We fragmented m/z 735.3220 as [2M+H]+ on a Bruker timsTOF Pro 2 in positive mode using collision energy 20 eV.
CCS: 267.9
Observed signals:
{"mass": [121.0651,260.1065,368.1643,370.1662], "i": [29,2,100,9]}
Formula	C17H25N3O4S
Smiles	COc1ccc(CNC(=O)N2CCC(S(=O)(=O)N3CCCC3)C2)cc1
Name	N-[(4-methoxyphenyl)methyl]-3-(pyrrolidine-1-sulfonyl)pyrrolidine-1-carboxamide
